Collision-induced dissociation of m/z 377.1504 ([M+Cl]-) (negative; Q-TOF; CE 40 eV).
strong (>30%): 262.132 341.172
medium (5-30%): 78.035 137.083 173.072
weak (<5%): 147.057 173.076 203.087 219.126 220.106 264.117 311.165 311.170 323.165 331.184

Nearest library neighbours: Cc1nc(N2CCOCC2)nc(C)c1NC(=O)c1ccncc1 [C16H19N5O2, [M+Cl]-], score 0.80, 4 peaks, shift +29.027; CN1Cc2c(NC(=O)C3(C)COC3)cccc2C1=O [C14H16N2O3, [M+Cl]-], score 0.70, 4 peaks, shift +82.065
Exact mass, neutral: 342.1804
State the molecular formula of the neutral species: C17H22N6O2
Exercise: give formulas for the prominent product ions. 341.172 C17H21N6O2-, 323.165 C17H19N6O-, 262.132 C12H16N5O2-, 173.072 C10H9N2O-, 147.057 C8H7N2O-, 137.083 C6H9N4-, 78.035 C5H4N-
Which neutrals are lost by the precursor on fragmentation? ClH (hydrogen chloride) to 341.172
Output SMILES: N(C)(C)c1cc(NC2COCCC2NC(=O)c2ccncc2)ncn1
